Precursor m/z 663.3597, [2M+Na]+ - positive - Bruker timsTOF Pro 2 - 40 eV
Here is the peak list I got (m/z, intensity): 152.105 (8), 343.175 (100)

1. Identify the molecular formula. C16H24N4O3
2. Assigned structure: CC(C)(O)C1CCCN1C(=O)NCc1ncc2c(n1)CCOC2
